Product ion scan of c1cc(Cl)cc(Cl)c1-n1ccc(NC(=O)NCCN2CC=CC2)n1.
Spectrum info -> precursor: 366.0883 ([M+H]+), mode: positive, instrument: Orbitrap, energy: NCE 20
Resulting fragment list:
m/z	INTENSITY	Ion
96.0805	0.13	C6H10N+
111.0914	0.03	C6H11N2+
113.1070	1.00	C6H13N2+
139.0864	0.07	C7H11N2O+
228.0091	0.02	C9H8Cl2N3+
253.9882	0.20	C10H6Cl2N3O+
297.0306	0.36	C12H11Cl2N4O+
366.0878	0.23	C16H18Cl2N5O+
